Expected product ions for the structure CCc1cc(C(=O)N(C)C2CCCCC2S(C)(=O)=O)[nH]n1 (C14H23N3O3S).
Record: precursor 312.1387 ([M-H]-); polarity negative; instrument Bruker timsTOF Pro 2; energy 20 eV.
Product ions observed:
large (> 30 %): 152.082 [C7H10N3O-] | medium (5–30 %): 78.985 [CH3O2S-]; 95.061 [C5H7N2-]
